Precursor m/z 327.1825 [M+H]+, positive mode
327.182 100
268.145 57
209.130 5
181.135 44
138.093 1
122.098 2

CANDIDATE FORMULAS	C17H27ClN2O2 (-2.7 ppm), C18H22N4O2 (+2.9 ppm), C13H28FN2O4P (-5.7 ppm), C11H19FN10O (+7.6 ppm); 32 CHNOPSFCl formulas within 10 ppm
FORMULA	C18H22N4O2
FRAGMENTS	268.145 C16H18N3O+; 181.135 C10H17N2O+
SMILES	CNC(=O)CN1CC2CCCC2(c2nc(-c3ccccc3)no2)C1
INSTRUMENT	Bruker timsTOF Pro 2
COLLISION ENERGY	20 eV
CCS	180.4
